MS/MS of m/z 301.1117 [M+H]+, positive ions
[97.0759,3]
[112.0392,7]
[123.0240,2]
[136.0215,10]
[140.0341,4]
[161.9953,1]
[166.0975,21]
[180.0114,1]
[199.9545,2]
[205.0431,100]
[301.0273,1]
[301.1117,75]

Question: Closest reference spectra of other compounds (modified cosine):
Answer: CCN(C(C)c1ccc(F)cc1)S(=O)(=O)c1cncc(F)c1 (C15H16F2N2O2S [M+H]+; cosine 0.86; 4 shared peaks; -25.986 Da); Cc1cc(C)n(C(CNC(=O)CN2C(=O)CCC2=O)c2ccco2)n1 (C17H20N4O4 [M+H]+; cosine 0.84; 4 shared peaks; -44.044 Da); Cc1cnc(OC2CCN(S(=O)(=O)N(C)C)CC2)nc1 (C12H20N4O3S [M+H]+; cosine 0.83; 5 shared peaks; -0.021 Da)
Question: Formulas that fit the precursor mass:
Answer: C15H16N4OS (-0.2 ppm), C9H15F3N4O4 (-0.4 ppm), C16H22Cl2O (-1.2 ppm), C10H20O10 (-4.1 ppm), C12H23ClFO3P (-4.4 ppm); 22 CHNOPSFCl formulas within 5 ppm
Question: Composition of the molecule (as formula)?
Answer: C15H16N4OS
Question: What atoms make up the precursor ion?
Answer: C15H17N4OS+
Question: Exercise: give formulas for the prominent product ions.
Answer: 205.0431 C10H9N2OS+, 166.0975 C8H12N3O+, 136.0215 C7H6NS+
Question: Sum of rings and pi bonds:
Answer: 10
Question: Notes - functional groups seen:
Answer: amide; benzene ring; pyrazole; thiazole
Question: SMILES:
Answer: Cc1cc(C)n(CCNC(=O)c2nc3ccccc3s2)n1
Question: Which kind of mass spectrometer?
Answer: Orbitrap ID-X
Question: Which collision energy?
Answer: NCE 20%
